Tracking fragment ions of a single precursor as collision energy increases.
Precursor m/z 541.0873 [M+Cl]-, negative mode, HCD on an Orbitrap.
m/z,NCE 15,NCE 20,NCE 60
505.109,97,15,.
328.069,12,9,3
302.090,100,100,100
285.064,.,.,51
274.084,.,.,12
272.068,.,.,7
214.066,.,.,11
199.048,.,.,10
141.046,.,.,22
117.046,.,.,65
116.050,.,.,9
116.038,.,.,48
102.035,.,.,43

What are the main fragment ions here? 505.109 C24H15F6N4O2-, 285.064 C16H8F3N2-, 141.046 C9H5N2-, 117.046 C7H5N2-, 116.038 C7H4N2-, 102.035 C7H4N-. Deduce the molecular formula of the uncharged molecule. C24H16F6N4O2. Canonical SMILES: N#Cc1ccc(CC(=NNC(=O)Nc2ccc(OC(F)(F)F)cc2)c2cccc(C(F)(F)F)c2)cc1. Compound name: Metaflumizone.
